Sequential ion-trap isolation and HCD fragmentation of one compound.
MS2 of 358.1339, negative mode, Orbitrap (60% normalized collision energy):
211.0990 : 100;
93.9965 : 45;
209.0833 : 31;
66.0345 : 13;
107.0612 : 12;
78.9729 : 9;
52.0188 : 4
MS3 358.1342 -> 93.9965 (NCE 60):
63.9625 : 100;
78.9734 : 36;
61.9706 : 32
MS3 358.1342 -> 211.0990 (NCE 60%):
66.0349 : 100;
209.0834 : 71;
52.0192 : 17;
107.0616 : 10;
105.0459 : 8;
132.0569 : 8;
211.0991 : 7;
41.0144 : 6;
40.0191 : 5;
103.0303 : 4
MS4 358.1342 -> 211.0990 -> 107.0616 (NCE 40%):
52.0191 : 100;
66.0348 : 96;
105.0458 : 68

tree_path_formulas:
C17H20N5O2S- -(C16H16N4)-> CH4NO2S-
C17H20N5O2S- -(C5H9NO2S)-> C12H11N4-
Ion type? [M-H]-
What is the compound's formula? C17H21N5O2S
Canonical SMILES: CS(=O)(=O)NC1CC(Nc2nc(-c3cccnc3)nc3c2CCC3)C1
